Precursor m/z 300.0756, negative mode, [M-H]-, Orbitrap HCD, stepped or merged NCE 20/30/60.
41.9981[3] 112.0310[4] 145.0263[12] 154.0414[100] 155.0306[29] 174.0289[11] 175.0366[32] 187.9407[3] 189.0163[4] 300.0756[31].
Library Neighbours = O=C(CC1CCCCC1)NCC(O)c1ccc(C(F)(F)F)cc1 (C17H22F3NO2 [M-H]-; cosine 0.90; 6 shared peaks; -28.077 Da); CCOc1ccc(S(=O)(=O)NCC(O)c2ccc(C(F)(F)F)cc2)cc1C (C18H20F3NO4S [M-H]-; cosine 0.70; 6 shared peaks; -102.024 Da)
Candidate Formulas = C9H18F2N3O2PS (+1.1 ppm), C12H22Cl2FNS (-1.8 ppm), C13H11F4N3O (-3.2 ppm), C8H17F2N5OS2 (-4.6 ppm), C13H12ClN7 (-4.6 ppm); 20 CHNOPSFCl formulas within 5 ppm
Formula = C13H11F4N3O
Groups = alcohol, benzene ring, pyrimidine, trifluoromethyl, aryl fluoride
Smiles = OC(CNc1ncc(F)cn1)c1ccc(C(F)(F)F)cc1
Name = 2-[(5-fluoropyrimidin-2-yl)amino]-1-[4-(trifluoromethyl)phenyl]ethan-1-ol
